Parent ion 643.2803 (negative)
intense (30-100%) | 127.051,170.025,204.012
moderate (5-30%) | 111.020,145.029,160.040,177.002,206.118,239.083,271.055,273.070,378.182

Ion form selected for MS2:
[M+HCOO]-
Neutral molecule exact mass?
598.2825
Which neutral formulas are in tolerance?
C31H42N4O6S (-0.7 ppm), C32H35FN8O3 (+0.8 ppm), C39H41ClF2O (+1.2 ppm); 262 CHNOPSFCl formulas within 5 ppm
Formula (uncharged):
C31H42N4O6S
Which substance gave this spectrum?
cIAP1 ligand 1
Proposed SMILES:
CC(C)(C)OC(=O)N(C)C(C)C(=O)NC(C(=O)N1CCCC1c1nc(C(=O)c2cccc(O)c2)cs1)C1CCCCC1
Which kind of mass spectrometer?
Orbitrap ID-X
Which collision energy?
NCE 60%
